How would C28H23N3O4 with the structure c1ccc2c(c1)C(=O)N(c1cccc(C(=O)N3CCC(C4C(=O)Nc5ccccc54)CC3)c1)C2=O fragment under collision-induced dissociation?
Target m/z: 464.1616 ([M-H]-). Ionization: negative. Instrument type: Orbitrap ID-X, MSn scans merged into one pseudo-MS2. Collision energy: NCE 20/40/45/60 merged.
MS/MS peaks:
[131.038, 100]
[186.092, 59]
[132.046, 53]
[171.069, 9]
[464.162, 8]
[156.045, 6]
[41.998, 5]
[158.061, 3]
